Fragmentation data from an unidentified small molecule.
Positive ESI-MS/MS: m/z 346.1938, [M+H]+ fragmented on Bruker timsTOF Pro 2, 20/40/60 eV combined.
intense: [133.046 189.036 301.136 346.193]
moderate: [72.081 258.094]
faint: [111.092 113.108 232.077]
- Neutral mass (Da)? 345.1853
- Product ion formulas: 301.136 C17H18FN2O2+; 258.094 C15H13FNO2+; 189.036 C11H6FO2+; 133.046 C9H6F+; 72.081 C4H10N+
- Molecular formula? C19H24FN3O2
- Please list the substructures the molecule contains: amide; tertiary amine; benzene ring; piperazine; furan; aryl fluoride
- Canonical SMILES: CN(C)CCN1CCN(C(=O)c2ccc(-c3ccc(F)cc3)o2)CC1
